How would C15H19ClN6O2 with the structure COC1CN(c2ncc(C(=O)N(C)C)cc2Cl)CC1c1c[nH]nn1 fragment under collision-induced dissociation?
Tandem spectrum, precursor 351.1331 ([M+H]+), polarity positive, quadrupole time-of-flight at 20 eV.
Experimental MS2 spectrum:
80.0497:11[C5H6N+] 112.0765:34 262.0744:13[C13H13ClN3O+] 265.0850:10 291.1008:29 306.0760:10[C13H13ClN5O2+] 306.1005:20 351.1334:100[C15H20ClN6O2+]
